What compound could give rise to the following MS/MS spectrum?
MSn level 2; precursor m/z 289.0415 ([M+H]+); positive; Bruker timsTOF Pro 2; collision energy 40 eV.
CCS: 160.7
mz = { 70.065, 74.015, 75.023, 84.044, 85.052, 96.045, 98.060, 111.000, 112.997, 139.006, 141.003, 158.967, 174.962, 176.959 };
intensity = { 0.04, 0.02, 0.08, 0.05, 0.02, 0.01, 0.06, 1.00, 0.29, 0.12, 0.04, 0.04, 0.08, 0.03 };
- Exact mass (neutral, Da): 288.0335
- Assign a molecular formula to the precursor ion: C11H14ClN2O3S+
- To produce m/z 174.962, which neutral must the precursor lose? C5H10N2O
- Characteristic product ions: 70.065 = pyrrolinium (proline/pyrrolidine immonium)
- Give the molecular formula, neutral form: C11H13ClN2O3S
- how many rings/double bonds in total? 6
- Functional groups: lactam; sulfonamide; benzene ring; aryl chloride
- SMILES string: O=C1CCC(CNS(=O)(=O)c2ccccc2Cl)N1
